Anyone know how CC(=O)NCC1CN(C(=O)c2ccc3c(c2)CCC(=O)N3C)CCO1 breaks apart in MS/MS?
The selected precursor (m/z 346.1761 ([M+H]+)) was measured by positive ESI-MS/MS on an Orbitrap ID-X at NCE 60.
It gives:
115.0539/5
117.0570/6
118.0648/3
132.0804/13
142.0649/7
160.0754/10
178.0861/11
188.0704/100
